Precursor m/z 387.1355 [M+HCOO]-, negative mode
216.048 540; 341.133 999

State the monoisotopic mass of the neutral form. 342.1391
Elemental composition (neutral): C16H20F2N2O4
Fragment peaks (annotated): 341.133 C16H19F2N2O4-, 216.048 C9H8F2NO3-
Record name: 4-(difluoromethoxy)-3-methoxy-N-[3-oxo-3-(pyrrolidin-1-yl)propyl]benzamide
Which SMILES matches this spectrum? COc1cc(C(=O)NCCC(=O)N2CCCC2)ccc1OC(F)F
Which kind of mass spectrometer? Bruker timsTOF Pro 2
CE: 20 eV
Collision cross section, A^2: 188.5
